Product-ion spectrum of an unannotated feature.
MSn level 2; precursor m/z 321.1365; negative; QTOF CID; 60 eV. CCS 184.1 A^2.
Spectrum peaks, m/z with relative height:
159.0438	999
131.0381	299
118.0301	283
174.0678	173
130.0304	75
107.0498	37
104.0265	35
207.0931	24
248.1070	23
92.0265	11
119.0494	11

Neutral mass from [M-H]-: 321.1365 + 1.0073 = 322.1438 Da.
Accurate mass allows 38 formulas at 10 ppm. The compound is C18H18N4O2 (+2.5 ppm, 12 rings plus double bonds).
How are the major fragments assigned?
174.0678 C9H8N3O-, loss of C9H9NO
130.0304 C8H4NO-, loss of C10H13N3O
118.0301 C7H4NO-, loss of C11H13N3O
107.0498 C7H7O-, loss of C11H10N4O
Assign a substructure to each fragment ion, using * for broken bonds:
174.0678 *Oc1ccc(-c2ncnn2C)cc1
130.0304 *CC(=O)Nc1cccc(*)c1
118.0301 *C(=O)Nc1cccc(*)c1
107.0498 *COc1ccc(*)cc1
Here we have 2-[4-(1-methyl-1H-1,2,4-triazol-5-yl)phenoxy]-N-(3-methylphenyl)acetamide, C18H18N4O2, whose SMILES is O(CC(=O)Nc1cccc(C)c1)c1ccc(-c2ncnn2C)cc1.
